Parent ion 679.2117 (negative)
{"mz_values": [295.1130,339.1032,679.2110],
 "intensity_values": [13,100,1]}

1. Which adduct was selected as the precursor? [2M-H]-
2. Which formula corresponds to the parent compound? C15H20N2O5S
3. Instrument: Bruker timsTOF Pro 2
4. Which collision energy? 20 eV
5. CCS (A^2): 246.5
